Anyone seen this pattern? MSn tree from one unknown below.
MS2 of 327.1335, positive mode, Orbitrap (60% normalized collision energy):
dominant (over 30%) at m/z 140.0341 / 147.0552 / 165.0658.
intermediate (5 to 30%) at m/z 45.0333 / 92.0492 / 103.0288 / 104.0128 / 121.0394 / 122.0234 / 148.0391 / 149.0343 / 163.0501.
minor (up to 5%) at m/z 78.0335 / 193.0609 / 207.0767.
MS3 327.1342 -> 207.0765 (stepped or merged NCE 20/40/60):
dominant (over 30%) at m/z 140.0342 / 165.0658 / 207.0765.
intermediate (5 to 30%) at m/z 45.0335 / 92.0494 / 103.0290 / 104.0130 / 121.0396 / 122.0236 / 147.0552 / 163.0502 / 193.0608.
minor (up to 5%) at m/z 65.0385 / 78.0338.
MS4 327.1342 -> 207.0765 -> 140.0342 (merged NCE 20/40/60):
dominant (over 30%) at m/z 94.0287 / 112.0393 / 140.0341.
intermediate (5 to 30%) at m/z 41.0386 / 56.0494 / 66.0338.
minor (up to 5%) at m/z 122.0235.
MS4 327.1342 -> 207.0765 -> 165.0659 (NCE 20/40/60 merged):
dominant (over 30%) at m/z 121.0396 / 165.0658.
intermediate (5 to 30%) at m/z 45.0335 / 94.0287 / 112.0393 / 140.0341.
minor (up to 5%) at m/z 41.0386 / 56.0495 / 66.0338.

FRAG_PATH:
C18H19N2O4+ -(C8H8O)-> C10H11N2O3+ -(C2H2O)-> C8H9N2O2+
ADDUCT: [M+H]+
FORMULA: C18H18N2O4
SMILES: COC(=O)c1cccc(C(=O)N2CCOc3ccccc3C2C)n1
